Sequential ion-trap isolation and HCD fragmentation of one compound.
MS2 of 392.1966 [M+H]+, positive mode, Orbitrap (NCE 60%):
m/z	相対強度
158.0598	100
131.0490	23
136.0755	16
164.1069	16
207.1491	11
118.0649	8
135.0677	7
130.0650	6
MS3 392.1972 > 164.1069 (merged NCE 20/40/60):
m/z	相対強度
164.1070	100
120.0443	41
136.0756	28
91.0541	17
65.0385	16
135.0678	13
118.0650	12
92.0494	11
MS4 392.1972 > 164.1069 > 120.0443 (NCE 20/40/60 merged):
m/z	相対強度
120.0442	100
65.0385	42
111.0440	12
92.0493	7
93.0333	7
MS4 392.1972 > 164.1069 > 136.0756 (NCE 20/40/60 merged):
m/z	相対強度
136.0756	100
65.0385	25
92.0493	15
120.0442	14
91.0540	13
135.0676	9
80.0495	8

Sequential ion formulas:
C23H26N3O3+ -(C13H12N2O2)-> C10H14NO+ -(C3H8)-> C7H6NO+
C23H26N3O3+ -(C13H12N2O2)-> C10H14NO+ -(C2H4)-> C8H10NO+
1. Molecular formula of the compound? C23H25N3O3
2. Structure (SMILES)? CCOc1ccccc1N1CCN(C(=O)Cc2cc3ccccc3c(=O)[nH]2)CC1
